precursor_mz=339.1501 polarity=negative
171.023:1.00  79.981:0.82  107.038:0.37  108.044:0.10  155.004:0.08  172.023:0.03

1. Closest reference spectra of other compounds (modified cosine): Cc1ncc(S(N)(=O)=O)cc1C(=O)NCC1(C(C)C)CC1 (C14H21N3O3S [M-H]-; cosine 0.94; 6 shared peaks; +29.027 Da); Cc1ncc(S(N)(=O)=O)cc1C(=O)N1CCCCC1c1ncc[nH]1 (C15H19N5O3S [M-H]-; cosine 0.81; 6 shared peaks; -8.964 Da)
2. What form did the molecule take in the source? [M-H]-
3. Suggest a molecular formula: C15H24N4O3S
4. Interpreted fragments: 171.023 C6H7N2O2S-, 79.981 H2NO2S-
5. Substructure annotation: amide; tertiary amine; sulfonamide; pyridine; pyrrolidine
6. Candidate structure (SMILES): CCCN1CCCC1CNC(=O)c1cc(S(N)(=O)=O)cnc1C
7. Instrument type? Bruker timsTOF Pro 2
8. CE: 40 eV
9. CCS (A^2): 183.4
